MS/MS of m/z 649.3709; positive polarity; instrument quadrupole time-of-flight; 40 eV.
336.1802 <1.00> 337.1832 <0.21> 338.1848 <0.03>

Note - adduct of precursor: [2M+Na]+. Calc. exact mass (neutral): 313.1903. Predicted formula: C17H23N5O. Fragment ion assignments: 336.1802 C17H23N5NaO+.
